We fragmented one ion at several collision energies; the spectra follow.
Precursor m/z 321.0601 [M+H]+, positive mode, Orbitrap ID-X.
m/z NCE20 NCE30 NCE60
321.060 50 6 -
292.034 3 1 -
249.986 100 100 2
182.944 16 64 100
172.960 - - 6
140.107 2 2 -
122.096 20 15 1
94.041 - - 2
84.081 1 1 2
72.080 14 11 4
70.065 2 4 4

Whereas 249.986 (C11H9BrNO+) is the most intense fragment under gentle conditions, 182.944 (C7H4BrO+) prevails under harsh ones.
FORMULA: C15H17BrN2O
SMILES: O=C(NCC#CCN1CCCC1)c1ccc(Br)cc1
